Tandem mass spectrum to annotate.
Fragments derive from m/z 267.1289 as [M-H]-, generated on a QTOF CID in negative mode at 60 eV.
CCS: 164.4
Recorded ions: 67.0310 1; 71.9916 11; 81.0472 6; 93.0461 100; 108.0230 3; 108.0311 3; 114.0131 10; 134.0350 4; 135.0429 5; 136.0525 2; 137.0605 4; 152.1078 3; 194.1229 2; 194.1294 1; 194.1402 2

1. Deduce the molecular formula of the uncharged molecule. C12H20N4OS
2. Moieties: lactam, aniline nitrogen
3. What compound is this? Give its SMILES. Cc1nsc(NC2CCC(=O)NC2C(C)(C)C)n1
